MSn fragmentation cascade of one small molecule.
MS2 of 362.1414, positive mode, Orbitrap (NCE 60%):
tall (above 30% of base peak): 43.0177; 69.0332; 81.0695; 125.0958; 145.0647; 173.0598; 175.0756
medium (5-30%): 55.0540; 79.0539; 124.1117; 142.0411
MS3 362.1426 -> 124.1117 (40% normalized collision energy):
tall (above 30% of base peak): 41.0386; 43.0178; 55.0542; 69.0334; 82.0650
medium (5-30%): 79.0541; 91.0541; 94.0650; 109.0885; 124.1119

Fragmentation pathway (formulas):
C19H24NO4S+ -(C11H10O4S)-> C8H14N+
adduct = [M+H]+
formula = C19H23NO4S
smiles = COc1ccc(S(=O)(=O)NC2(C)CCOC2C2CC2)c2ccccc12
name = N-(2-cyclopropyl-3-methyloxolan-3-yl)-4-methoxynaphthalene-1-sulfonamide
